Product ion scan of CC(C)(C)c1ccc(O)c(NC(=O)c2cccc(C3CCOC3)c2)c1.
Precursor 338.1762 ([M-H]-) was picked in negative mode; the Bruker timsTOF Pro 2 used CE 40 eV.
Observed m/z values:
strong (>30%): 190.087 [C11H12NO2-] 338.177 [C21H24NO3-]
medium (5-30%): 174.056 [C10H8NO2-] 175.064 [C10H9NO2-] 290.156 [C20H20NO-] 320.167 [C21H22NO2-] 322.146 [C20H20NO3-]
weak (<5%): 174.092 [C11H12NO-] 292.134 [C19H18NO2-]
